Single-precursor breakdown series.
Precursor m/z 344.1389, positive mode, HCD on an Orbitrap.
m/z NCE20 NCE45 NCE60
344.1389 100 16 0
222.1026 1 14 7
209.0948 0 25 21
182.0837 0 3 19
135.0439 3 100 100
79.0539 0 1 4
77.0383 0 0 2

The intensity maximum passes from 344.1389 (C21H18N3O2+) at low energy to 135.0439 (C8H7O2+) at high energy.
ADDUCT	[M+H]+
FRAGMENTS	222.1026 C14H12N3+; 209.0948 C13H11N3+; 135.0439 C8H7O2+
FORMULA	C21H17N3O2
SMILES	c1ccc2nc(-c3cccc(NCc4ccc5c(c4)OCO5)c3)[nH]c2c1
